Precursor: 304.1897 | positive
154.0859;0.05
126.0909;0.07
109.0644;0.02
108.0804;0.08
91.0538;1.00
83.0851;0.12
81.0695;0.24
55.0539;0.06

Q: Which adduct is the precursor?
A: [M+H]+
Q: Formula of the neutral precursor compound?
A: C18H25NO3
Q: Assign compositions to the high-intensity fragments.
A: 154.0859 C8H12NO2+; 126.0909 C7H12NO+; 108.0804 C7H10N+; 91.0538 C7H7+; 83.0851 C6H11+; 81.0695 C6H9+; 55.0539 C4H7+
Q: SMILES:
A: C1CCCC(C(=O)NC(C)CCc2ccccc2)C1C(=O)O
Q: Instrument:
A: Orbitrap ID-X
Q: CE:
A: NCE 60%
